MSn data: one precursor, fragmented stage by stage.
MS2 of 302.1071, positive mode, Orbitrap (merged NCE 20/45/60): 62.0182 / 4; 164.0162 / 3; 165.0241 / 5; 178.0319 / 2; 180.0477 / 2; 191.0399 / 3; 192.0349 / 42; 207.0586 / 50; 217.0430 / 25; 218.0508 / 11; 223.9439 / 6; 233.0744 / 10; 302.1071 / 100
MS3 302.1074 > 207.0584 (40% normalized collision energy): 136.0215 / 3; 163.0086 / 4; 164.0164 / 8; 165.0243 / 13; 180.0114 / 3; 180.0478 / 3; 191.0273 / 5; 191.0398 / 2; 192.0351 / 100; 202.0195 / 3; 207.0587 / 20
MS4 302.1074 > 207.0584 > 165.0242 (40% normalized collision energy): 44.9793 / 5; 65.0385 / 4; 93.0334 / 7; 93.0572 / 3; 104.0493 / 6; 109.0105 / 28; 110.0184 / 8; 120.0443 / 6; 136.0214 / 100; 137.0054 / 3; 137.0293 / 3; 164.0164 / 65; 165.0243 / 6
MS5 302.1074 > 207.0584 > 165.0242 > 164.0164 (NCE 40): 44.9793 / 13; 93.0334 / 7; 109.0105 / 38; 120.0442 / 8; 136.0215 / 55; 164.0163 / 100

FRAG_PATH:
C14H16N5OS+ -(C4H5N3)-> C10H11N2OS+ -(C2H4N)-> C8H7NOS+ -(H)-> C8H6NOS+
adduct: [M+H]+
formula: C14H15N5OS
smiles: COc1ccc(C)c2sc(N3CC(n4nccn4)C3)nc12
name: 4-methoxy-7-methyl-2-[3-(2H-1,2,3-triazol-2-yl)azetidin-1-yl]-1,3-benzothiazole
